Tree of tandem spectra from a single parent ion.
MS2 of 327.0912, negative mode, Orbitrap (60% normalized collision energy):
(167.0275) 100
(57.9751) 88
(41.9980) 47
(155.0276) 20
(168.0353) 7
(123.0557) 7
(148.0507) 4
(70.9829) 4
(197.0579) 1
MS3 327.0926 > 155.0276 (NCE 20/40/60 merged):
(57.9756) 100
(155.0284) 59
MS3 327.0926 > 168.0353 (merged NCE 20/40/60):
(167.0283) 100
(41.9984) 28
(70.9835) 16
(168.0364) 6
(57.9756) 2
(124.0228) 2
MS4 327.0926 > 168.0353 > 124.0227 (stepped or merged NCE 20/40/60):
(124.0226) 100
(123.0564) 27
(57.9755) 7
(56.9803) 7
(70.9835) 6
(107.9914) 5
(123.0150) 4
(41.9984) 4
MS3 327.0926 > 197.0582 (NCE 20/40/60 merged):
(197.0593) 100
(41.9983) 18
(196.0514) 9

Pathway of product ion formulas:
C16H15N4O2S- -(C10H8N2O)-> C6H7N2OS-
C16H15N4O2S- -(C9H7N2O)-> C7H8N2OS- -(CH2NO)-> C6H6NS-
Ion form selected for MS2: [M-H]-. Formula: C16H16N4O2S. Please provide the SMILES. Cc1ccc(-c2noc(CSc3nc(=O)c(C)c(C)[nH]3)n2)cc1.
